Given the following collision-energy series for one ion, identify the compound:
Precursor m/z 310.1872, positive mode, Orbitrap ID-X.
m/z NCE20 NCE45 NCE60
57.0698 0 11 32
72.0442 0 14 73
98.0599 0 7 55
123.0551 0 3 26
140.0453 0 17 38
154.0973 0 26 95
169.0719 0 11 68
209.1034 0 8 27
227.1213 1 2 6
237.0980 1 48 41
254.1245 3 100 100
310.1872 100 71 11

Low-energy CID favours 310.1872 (C14H24N5O3+), whereas high-energy CID favours 254.1245 (C10H16N5O3+).
{"adduct": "[M+H]+", "formula": "C14H23N5O3", "smiles": "COc1nc(OC)nc(N2CCC(C(=O)NC(C)(C)C)C2)n1", "name": "N-tert-butyl-1-(4,6-dimethoxy-1,3,5-triazin-2-yl)pyrrolidine-3-carboxamide"}
